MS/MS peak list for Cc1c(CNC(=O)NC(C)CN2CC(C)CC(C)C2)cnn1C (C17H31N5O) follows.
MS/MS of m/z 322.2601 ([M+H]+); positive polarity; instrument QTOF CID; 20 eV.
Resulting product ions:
m/z: 109.077 | I: 26 C6H9N2+; m/z: 154.160 | I: 10 C10H20N+; m/z: 171.186 | I: 43 C10H23N2+; m/z: 197.166 | I: 33 C11H21N2O+; m/z: 209.141 | I: 11 C10H17N4O+; m/z: 226.192 | I: 4 C12H24N3O+; m/z: 322.261 | I: 100 C17H32N5O+
Ion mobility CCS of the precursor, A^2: 181.6
